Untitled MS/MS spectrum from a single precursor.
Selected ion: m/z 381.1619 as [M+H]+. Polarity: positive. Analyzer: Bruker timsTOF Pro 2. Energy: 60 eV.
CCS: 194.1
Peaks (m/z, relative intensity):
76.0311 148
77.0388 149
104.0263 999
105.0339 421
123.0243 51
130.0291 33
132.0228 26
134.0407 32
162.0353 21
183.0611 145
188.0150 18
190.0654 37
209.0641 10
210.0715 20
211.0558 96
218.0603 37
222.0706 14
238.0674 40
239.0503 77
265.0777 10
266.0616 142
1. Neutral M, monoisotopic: 380.1536
2. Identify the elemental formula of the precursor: C22H22FN2O3+
3. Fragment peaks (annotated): 266.0616 C16H9FNO2+, 238.0674 C15H9FNO+, 105.0339 C7H5O+, 77.0388 C6H5+, 76.0311 C6H4+
4. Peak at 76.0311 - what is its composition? C6H4+
5. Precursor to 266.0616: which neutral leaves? C6H13NO
6. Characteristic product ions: 105.0339 = benzoyl, 77.0388 = phenyl
7. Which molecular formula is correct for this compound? C22H21FN2O3
8. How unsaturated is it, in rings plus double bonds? 13
9. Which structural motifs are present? amide; benzene ring; aryl fluoride
10. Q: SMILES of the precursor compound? O=C(NCC1CCCOC1)c1ccccc1-c1ncc(-c2ccc(F)cc2)o1
